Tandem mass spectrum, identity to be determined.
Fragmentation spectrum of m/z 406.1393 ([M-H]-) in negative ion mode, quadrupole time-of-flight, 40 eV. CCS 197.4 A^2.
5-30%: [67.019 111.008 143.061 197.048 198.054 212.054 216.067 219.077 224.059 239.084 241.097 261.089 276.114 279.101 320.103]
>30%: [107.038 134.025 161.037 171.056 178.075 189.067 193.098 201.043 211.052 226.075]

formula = C22H21N3O5
groups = amide; methoxy; benzene ring; furan
smiles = c1ccc(C(=O)NC(C)C(=O)Nc2ccc(OC)cc2)c(NC(=O)c2ccco2)c1
name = N-[2-({1-[(4-methoxyphenyl)carbamoyl]ethyl}carbamoyl)phenyl]furan-2-carboxamide
